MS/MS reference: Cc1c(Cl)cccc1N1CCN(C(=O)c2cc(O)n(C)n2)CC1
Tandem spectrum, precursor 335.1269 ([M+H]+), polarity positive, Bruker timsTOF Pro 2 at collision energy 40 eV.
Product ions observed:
125.0355, 100;
168.0585, 4 [C9H11ClN+];
194.0932, 5 [C9H12N3O2+];
211.1003, 5 [C11H16ClN2+];
292.0862, 5 [C14H15ClN3O2+]
